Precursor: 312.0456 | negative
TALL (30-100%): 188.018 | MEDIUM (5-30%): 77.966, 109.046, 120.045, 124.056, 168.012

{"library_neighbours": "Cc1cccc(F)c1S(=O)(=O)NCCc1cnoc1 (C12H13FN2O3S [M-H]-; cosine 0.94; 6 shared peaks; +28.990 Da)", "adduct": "[M-H]-", "candidate_formulas": "C12H12FN3O4S (-1.2 ppm), C12H10ClF2N5O (-4.2 ppm), C9H13ClF5NO3 (+7.9 ppm); 67 CHNOPSFCl formulas within 10 ppm", "formula": "C12H12FN3O4S", "fragments": "168.012 C7H6NO2S-, 109.046 C7H6F-, 77.966 NO2S-", "smiles": "Cc1cccc(S(=O)(=O)Nc2cc(C(=O)O)n(C)n2)c1F", "name": "3-(2-fluoro-3-methylbenzenesulfonamido)-1-methyl-1H-pyrazole-5-carboxylic acid", "instrument": "Bruker timsTOF Pro 2", "collision_energy": "40 eV", "ccs": "167.5"}
